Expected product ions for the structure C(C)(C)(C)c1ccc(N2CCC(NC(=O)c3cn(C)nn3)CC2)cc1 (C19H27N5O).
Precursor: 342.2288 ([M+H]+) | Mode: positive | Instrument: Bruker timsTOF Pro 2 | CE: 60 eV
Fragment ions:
82.030 : 18
106.066 : 22
118.078 : 22
130.066 : 19
132.081 : 78
147.105 : 92
160.113 : 87
162.128 : 100
186.129 : 59
200.144 : 58
201.151 : 29
202.159 : 26
CCS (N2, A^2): 192.9
